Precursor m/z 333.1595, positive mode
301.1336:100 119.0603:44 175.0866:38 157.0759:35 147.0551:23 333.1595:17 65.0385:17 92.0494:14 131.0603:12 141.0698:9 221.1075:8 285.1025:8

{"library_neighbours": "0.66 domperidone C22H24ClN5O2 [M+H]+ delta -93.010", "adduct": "[M+H]+", "neutral_mass": "332.1525", "formula": "C21H20N2O2", "precursor_ion": "C21H21N2O2+", "fragments": "301.1336 C20H17N2O+, 175.0866 C10H11N2O+, 157.0759 C10H9N2+, 147.0551 C8H7N2O+, 119.0603 C7H7N2+", "groups": "methoxy; benzene ring; imidazole", "smiles": "COCc1nc2ccccc2n1CCOc1cccc2ccccc12", "instrument": "Orbitrap ID-X, MSn scans merged into one pseudo-MS2", "collision_energy": "stepped or merged NCE 20/30/40/60"}
